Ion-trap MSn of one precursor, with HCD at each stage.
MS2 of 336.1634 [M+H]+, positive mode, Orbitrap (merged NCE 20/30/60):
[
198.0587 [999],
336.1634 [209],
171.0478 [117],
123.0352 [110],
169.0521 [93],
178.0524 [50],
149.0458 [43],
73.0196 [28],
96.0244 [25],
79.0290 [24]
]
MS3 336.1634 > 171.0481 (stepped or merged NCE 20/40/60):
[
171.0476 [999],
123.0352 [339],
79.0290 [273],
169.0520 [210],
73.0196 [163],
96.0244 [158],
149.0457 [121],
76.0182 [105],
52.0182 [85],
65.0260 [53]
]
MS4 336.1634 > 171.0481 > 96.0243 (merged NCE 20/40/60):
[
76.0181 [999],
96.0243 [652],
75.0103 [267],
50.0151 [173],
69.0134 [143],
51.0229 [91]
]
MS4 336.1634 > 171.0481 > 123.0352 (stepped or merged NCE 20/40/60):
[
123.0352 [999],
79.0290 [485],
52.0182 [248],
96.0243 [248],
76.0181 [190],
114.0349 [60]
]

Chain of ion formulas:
C16H20F2N5O+ -(C10H15NO)-> C6H5F2N4+ -(FHN2)-> C6H4FN2+
- Elemental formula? C16H19F2N5O
- Compound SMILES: FC(F)c1nnc2ccc(N3CC4(CCOCC4)C3C3CC3)nn12
